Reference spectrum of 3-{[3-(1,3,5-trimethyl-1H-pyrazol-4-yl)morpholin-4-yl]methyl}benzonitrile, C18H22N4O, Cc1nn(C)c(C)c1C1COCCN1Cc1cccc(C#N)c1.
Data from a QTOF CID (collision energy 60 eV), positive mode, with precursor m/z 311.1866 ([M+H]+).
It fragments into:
#	m/z (Th)	Relative intensity (%)
1	116.0501	100
2	89.0393	36
3	123.0923	19
4	82.0659	11
5	109.0769	9
6	153.1030	5
7	137.1086	4
8	103.0551	2
9	94.0658	2
10	122.0849	2
11	80.0507	2
12	104.0507	2
13	77.0391	2
CCS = 176.9
